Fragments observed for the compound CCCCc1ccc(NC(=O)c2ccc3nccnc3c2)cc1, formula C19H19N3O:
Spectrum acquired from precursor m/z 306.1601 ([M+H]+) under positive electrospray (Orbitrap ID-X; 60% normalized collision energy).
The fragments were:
strong (>30%): 157.0392 [C9H5N2O+]
medium (5-30%): 92.0491 [C6H6N+] 129.0444 [C8H5N2+] 130.0522 [C8H6N2+] 131.0600 [C8H7N2+] 147.0550 157.0511
weak (<5%): 91.0539 [C7H7+] 106.0648 [C7H8N+]
